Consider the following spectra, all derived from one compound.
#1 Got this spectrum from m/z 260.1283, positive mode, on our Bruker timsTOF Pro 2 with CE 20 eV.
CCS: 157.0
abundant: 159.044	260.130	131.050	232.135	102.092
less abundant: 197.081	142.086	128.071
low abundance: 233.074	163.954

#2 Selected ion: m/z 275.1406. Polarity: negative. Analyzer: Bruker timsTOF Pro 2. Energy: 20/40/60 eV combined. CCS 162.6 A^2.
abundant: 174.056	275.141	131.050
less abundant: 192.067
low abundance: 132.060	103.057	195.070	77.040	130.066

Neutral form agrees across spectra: 276.1476 from 260.1283 as [M+H-NH3]+, 276.1479 from 275.1406 as [M-H]-.
Formula: C15H20N2O3
Fragments: from the [M+H-NH3]+ precursor, 232.135 C14H18NO2+; 159.044 C10H7O2+; 142.086 C7H12NO2+; 131.050 C9H7O+; 102.092 C5H12NO+
Smiles: CC1CN(C(=O)CCc2ccccc2C(N)=O)CCO1
Name: 2-{3-[(2R)-2-methylmorpholin-4-yl]-3-oxopropyl}benzamide
